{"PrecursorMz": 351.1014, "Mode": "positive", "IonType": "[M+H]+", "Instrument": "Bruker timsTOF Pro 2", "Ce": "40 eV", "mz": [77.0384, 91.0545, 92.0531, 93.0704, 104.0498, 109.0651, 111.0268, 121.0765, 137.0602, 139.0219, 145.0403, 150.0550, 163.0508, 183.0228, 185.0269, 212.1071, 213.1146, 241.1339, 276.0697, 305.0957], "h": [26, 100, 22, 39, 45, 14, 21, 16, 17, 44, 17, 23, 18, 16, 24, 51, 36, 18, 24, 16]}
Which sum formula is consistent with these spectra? C16H18N2O5S
Which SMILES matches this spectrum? COc1ccc(C)cc1S(=O)(=O)NCCc1cccc(C(=O)O)n1
